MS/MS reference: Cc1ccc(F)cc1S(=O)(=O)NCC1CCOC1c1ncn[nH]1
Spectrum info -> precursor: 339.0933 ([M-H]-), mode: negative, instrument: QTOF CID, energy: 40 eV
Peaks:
(188.019, 100) "C7H7FNO2S-",(124.057, 29),(108.057, 11),(79.981, 5) "H2NO2S-",(109.046, 3) "C7H6F-"
CCS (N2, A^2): 171.7
